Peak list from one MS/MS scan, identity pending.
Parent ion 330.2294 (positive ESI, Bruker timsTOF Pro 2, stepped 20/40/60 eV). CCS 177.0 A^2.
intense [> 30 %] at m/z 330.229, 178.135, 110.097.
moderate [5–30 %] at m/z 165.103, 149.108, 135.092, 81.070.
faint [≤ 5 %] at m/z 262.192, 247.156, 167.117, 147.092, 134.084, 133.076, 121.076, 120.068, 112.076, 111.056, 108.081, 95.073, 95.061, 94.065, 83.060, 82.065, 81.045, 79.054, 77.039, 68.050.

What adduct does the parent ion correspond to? [M+H]+. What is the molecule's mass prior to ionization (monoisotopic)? 329.2216. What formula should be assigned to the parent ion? C18H28N5O+. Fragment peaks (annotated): 178.135 C10H16N3+, 165.103 C9H13N2O+, 149.108 C9H13N2+, 135.092 C8H11N2+, 110.097 C7H12N+. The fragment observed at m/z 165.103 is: C9H13N2O+. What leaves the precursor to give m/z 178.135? C8H12N2O. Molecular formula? C18H27N5O. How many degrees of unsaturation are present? 8. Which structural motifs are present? tertiary amine; piperidine; imidazole; pyrazole. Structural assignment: Cn1ccnc1C1OCCC1CN1CCC(Cn2cccn2)CC1.
